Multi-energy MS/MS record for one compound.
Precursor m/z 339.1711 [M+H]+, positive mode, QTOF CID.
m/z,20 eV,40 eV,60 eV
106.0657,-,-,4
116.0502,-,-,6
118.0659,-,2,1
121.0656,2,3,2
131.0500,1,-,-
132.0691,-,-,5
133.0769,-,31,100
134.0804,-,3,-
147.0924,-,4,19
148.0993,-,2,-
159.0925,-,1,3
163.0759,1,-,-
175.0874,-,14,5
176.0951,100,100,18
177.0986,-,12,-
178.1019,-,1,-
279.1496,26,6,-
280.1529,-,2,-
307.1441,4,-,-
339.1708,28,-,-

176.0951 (C10H12N2O+) dominates at low energy and 133.0769 (C8H9N2+) at high energy.
Question: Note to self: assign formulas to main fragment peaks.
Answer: 279.1496 C18H19N2O+; 176.0951 C10H12N2O+; 175.0874 C10H11N2O+; 147.0924 C9H11N2+; 133.0769 C8H9N2+
Question: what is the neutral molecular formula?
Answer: C20H22N2O3
Question: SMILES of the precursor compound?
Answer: COC(=O)C(Cc1ccccc1)Nc1ccc2c(c1)CCC(=O)N2C
